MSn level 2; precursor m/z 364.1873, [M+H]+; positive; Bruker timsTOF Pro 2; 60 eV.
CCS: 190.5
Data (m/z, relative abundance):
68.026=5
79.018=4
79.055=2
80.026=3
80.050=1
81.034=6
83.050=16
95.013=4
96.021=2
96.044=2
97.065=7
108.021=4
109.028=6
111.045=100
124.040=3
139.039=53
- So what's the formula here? C18H25N3O5
- What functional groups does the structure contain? amide, methoxy, furan
- Can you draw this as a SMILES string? c1(C(=O)NC(c2nc(C(C)C)no2)C2CCOCC2)ccc(COC)o1
